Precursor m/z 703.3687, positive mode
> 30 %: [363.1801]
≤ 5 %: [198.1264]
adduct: [2M+Na]+
neutral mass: 340.1899
formula: C19H24N4O2
precursor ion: C38H48N8NaO4+
fragments: 363.1801 C19H24N4NaO2+, 198.1264 C12H17NNa+
groups: methoxy; urea; benzene ring; pyrrolidine; pyrimidine
smiles: c1(CCC2CCCN2C(=O)Nc2cc(COC)ncn2)ccccc1
instrument: Bruker timsTOF Pro 2
collision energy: 40 eV
ccs: 266.3
